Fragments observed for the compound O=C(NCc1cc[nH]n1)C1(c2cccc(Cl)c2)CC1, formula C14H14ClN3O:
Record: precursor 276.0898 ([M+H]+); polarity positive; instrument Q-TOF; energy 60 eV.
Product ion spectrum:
149.0157 = 2 [C9H6Cl+]; 125.0159 = 3 [C7H6Cl+]; 116.0624 = 76 [C9H8+]; 115.0548 = 100 [C9H7+]; 89.0388 = 6 [C7H5+]; 81.0451 = 5 [C4H5N2+]
